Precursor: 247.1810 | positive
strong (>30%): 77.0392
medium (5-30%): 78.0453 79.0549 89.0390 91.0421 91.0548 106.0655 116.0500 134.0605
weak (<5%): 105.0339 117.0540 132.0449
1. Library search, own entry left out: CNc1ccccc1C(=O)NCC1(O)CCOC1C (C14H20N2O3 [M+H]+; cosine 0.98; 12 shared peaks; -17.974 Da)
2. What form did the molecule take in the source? [M+H]+
3. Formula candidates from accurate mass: C15H22N2O (+2.1 ppm), C13H27O2P (-4.6 ppm), C14H27ClO (-5.4 ppm); 5 CHNOPSFCl formulas within 10 ppm
4. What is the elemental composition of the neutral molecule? C15H22N2O
5. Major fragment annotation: 116.0500 C8H6N+, 106.0655 C7H8N+, 91.0548 C7H7+, 79.0549 C6H7+, 77.0392 C6H5+
6. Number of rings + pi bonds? 6
7. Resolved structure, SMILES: CNc1ccccc1C(=O)N1CCC(C)CC1C
8. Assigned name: rac-2-[(2R,4R)-2,4-dimethylpiperidine-1-carbonyl]-N-methylaniline
9. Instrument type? Bruker timsTOF Pro 2
10. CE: 60 eV
11. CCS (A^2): 158.6
